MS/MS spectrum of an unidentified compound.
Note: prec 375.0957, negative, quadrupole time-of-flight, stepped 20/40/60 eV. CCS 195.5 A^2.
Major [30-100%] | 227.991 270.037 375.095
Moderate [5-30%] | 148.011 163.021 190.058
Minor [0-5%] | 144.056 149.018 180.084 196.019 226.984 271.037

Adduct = [M-H]-
Formula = C17H20N4O2S2
Groups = sulfonamide; thioether; benzene ring; pyridine; imidazole
Smiles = n1ccc(CCSc2nc3cc(S(N)(=O)=O)ccc3n2CCC)cc1
Name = 1-propyl-2-{[2-(pyridin-4-yl)ethyl]sulfanyl}-1H-1,3-benzodiazole-5-sulfonamide
